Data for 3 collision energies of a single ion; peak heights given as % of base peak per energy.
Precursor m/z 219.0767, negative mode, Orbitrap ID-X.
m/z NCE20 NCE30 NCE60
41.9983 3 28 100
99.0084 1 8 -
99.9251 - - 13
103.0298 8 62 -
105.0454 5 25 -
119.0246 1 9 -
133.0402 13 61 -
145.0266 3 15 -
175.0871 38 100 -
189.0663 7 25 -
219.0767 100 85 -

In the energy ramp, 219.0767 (C11H11N2O3-) starts as the base peak and 41.9983 (CNO-) ends as it.
What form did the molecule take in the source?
[M-H]-
Base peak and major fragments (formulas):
189.0663 C10H9N2O2-, 175.0871 C10H11N2O-, 133.0402 C7H5N2O-, 105.0454 C6H5N2-, 103.0298 C6H3N2-, 41.9983 CNO-
Identify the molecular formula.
C11H12N2O3
Predicted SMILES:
O=C(O)C1CC(=O)N(Cc2cccnc2)C1
